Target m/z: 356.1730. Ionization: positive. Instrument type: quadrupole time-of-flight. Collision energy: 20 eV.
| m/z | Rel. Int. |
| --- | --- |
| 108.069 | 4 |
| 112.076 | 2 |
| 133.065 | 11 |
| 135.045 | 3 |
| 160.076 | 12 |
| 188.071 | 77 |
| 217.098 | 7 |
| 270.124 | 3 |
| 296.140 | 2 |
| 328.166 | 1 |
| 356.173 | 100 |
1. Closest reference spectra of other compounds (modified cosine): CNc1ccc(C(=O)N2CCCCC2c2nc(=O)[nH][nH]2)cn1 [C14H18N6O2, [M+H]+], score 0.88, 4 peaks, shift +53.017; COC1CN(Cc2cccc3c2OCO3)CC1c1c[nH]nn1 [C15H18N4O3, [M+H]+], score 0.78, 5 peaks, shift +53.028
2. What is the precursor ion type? [M+H]+
3. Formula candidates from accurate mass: C15H28ClF2N3S (-0.9 ppm), C16H26N3O4P (-1.0 ppm), C18H21N5O3 (+3.6 ppm), C8H22ClF4N9 (+9.7 ppm); 46 CHNOPSFCl formulas within 10 ppm
4. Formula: C18H21N5O3
5. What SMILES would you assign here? COc1ccc(-c2nc(CN3CC(OC)C(c4c[nH]nn4)C3)co2)cc1
